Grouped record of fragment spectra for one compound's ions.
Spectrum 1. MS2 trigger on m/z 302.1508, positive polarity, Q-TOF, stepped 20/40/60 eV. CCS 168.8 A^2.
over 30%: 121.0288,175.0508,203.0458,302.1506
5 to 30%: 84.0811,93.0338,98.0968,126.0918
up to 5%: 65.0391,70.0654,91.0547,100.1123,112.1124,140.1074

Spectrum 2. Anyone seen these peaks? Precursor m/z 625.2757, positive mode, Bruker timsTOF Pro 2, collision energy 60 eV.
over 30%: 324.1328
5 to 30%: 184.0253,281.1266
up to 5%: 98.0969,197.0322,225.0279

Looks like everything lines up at 301.1435 from 302.1508 as [M+H]+, 301.1432 from 625.2757 as [2M+Na]+ neutral.
FORMULA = C16H19N3O3
FRAGMENTS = from the [2M+Na]+ precursor, 324.1328 C16H19N3NaO3+, 225.0279 C10H6N2NaO3+
SMILES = O=C(COc1ccccc1-c1nnco1)N1CCCCCC1
